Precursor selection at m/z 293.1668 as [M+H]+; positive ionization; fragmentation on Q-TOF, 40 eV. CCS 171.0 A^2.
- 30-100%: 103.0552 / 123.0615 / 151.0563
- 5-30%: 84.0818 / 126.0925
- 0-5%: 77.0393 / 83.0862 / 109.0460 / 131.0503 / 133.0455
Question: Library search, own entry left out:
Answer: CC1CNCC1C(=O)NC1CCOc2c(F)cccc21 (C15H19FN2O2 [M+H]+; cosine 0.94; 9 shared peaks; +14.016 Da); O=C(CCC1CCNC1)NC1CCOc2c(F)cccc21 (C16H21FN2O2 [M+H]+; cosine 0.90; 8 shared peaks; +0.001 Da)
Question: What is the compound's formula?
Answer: C16H21FN2O2
Question: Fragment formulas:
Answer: 151.0563 C9H8FO+; 126.0925 C7H12NO+; 123.0615 C8H8F+; 84.0818 C5H10N+; 83.0862 C6H11+
Question: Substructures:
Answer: amide; primary amine; benzene ring; aryl fluoride
Question: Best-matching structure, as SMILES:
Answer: C(C(=O)NC1CCOc2c(F)cccc21)C1CCC(N)C1
